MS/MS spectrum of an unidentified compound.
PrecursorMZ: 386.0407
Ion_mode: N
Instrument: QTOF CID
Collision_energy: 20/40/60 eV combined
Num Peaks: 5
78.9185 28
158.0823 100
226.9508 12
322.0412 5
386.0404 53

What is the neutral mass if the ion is [M-H]-? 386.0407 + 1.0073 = 387.0480 Da.
Elemental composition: C16H19BrFNO4, -0.4 ppm, RDBE 7.
Fragment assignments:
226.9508 C9H5BrFO-, loss of C7H13NO3
158.0823 C7H12NO3-, loss of C9H6BrFO
78.9185 Br-, loss of C16H18FNO4; bromide
Annotation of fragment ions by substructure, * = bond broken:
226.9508 *C(=O)CCc1ccc(Br)cc1F
158.0823 *N(CC(=O)O)C1CCOCC1
Structure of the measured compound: 2-[3-(4-bromo-2-fluorophenyl)-N-(oxan-4-yl)propanamido]acetic acid, C16H19BrFNO4, C(C(=O)O)N(C(=O)CCc1ccc(Br)cc1F)C1CCOCC1.
